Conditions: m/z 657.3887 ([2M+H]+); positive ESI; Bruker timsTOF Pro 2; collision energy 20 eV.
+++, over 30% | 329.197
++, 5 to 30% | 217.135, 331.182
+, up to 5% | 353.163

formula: C18H24N4O2
fragments: 329.197 C18H25N4O2+, 217.135 C13H17N2O+
smiles: C1CCN(c2cccc(NC(C)c3nc(C(C)C)no3)c2)C(=O)C1
